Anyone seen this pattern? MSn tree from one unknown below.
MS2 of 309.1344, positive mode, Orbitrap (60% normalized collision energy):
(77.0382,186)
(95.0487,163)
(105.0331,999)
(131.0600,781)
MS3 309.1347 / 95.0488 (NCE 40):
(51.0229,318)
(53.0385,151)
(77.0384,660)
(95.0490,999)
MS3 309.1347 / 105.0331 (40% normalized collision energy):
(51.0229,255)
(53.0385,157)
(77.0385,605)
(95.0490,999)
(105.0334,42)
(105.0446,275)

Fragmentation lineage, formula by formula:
C17H17N4O2+, minus C10H12N4O gives C7H5O+
Adduct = [M+H]+
Formula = C17H16N4O2
Smiles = NC(=O)Cn1c(CNC(=O)c2ccccc2)nc2ccccc21
